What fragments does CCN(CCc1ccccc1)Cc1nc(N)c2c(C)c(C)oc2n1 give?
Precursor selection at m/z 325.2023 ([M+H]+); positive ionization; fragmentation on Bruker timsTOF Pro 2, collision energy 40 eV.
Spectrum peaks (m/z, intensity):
105.0705=0.157[C8H9+] 135.0560=0.104 147.0559=0.026[C8H7N2O+] 149.0716=0.170[C8H9N2O+] 176.0825=1.000[C9H10N3O+] 325.2026=0.024[C19H25N4O+]
CCS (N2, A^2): 176.7
